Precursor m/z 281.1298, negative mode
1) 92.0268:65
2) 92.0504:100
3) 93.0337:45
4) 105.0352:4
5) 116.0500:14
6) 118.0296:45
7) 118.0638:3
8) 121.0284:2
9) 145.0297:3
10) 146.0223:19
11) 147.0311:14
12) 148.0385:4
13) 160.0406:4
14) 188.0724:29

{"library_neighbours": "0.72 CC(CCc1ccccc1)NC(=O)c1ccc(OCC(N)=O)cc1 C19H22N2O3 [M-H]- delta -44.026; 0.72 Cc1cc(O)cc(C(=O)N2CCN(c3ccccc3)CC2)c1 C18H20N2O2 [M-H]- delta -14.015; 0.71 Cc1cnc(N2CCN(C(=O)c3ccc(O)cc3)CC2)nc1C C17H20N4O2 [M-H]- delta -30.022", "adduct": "[M-H]-", "candidate_formulas": "C17H18N2O2 (+0.9 ppm), C16H23ClO2 (-5.6 ppm), C10H15FN8O (+6.3 ppm); 24 CHNOPSFCl formulas within 10 ppm", "formula": "C17H18N2O2", "fragments": "93.0337 C6H5O-, 92.0504 C6H6N-, 92.0268 C6H4O-", "smiles": "O=C(c1cccc(O)c1)N1CCC(Nc2ccccc2)C1", "instrument": "Bruker timsTOF Pro 2", "collision_energy": "60 eV", "ccs": "175.5"}
